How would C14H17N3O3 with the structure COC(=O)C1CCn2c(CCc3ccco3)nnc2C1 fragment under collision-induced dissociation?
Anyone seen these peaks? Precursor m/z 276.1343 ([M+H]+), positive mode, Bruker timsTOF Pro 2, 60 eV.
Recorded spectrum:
m/z (Th)|RelativeIntensity
78.0343|86
93.0460|66
95.0609|96
121.0646|53
134.0721|473
136.0877|1000
180.0777|47
194.0935|72
Collision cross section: 159.9
